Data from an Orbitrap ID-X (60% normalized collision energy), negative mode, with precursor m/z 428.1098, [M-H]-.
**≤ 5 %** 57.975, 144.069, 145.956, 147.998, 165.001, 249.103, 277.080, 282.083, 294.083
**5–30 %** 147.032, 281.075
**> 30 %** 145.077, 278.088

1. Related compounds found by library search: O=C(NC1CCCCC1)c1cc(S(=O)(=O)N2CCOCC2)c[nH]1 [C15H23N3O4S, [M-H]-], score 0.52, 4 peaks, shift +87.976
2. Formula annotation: C21H23N3O3S2
3. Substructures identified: aniline nitrogen; sulfonamide; benzene ring; morpholine; thiazole
4. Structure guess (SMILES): Cc1ccc(Nc2nc(-c3ccc(S(=O)(=O)N4CCOCC4)cc3)cs2)cc1C
